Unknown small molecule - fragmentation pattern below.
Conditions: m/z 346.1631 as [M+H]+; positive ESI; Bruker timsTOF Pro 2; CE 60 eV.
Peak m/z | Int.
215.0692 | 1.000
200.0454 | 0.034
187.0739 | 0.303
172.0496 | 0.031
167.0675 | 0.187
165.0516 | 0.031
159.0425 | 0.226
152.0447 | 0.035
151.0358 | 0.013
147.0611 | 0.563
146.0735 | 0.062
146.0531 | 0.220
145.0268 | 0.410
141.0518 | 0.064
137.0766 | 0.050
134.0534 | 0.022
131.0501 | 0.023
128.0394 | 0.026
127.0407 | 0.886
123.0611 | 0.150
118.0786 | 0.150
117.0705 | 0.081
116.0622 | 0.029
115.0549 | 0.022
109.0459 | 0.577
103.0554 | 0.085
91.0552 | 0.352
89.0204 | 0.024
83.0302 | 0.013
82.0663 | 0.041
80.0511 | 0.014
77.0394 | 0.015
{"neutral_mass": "345.1552", "precursor_ion": "C17H23F3NO3+", "fragments": "215.0692 C13H11O3+; 187.0739 C10H10F3+; 127.0407 C6H7O3+", "formula": "C17H22F3NO3", "rdbe": "6", "groups": "amide; alcohol; methoxy; benzene ring; pyrrolidine; trifluoromethyl", "smiles": "COC1CC(CO)N(C(=O)c2ccc(C(C)(C)C(F)(F)F)cc2)C1"}
